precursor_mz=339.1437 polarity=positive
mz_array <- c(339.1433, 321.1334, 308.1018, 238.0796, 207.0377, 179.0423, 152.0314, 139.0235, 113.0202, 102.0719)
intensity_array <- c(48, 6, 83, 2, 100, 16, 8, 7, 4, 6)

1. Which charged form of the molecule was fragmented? [M+H]+
2. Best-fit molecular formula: C16H17F3N4O
3. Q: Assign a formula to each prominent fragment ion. 321.1334 C16H16F3N4+; 308.1018 C15H13F3N3O+; 207.0377 C10H5F2N2O+
4. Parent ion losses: H2O (water) to 321.1334; CH5N (methylamine) to 308.1018
5. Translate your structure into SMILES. N(C)CC1CC(F)CN1C(=O)c1ccn(-c2c(F)cccc2F)n1
6. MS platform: Bruker timsTOF Pro 2
7. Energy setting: 20/40/60 eV combined
8. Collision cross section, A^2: 178.8
